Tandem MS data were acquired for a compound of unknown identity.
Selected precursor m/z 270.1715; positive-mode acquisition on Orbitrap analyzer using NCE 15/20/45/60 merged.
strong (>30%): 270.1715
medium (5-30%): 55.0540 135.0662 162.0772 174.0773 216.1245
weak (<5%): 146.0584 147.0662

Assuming [M+H]+, what neutral mass results? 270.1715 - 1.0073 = 269.1642 Da.
Within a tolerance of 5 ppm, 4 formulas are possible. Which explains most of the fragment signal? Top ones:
C15H19N5 +0.7 ppm, 100%
C7H23N7O2S +3.1 ppm, 33%
C12H20FN5O -3.6 ppm, 42%
The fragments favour C15H19N5 (+0.7 ppm; RDBE 9).
Fragment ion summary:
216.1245 C11H14N5+, loss of C4H6
174.0773 C8H8N5+, loss of C7H12
162.0772 C7H8N5+, loss of C8H12
146.0584 C7H6N4+, loss of C8H14N
55.0540 C4H7+, loss of C11H13N5
Structural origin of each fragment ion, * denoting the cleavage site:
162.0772 *N(*)c1ncnc2nc(N)ccc12
146.0584 *c1ncnc2nc(N)ccc12
Everything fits Nc1ccc2c(N(CC3CC3)CC3CC3)ncnc2n1, a C15H19N5 molecule.
